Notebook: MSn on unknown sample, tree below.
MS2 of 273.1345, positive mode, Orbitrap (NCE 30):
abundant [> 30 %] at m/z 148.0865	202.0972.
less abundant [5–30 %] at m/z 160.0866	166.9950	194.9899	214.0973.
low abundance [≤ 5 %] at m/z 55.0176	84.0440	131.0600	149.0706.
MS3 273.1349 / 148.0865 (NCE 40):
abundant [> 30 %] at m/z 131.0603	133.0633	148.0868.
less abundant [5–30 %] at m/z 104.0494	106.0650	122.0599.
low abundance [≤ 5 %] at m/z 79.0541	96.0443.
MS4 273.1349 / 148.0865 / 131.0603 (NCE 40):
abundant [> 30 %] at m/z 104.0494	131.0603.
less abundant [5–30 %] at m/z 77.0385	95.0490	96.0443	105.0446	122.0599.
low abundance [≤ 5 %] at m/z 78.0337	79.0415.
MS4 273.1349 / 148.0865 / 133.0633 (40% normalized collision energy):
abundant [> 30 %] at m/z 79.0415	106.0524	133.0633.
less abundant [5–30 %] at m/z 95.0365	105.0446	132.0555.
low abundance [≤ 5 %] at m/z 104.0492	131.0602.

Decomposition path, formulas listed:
C14H17N4O2+, minus C6H7NO2 gives C8H10N3+, minus H3N gives C8H7N2+
C14H17N4O2+, minus C6H7NO2 gives C8H10N3+, minus CH3 gives C7H7N3+
Adduct	[M+H]+
Formula	C14H16N4O2
Smiles	CCc1cccnc1-c1noc(C2CN(C(C)=O)C2)n1
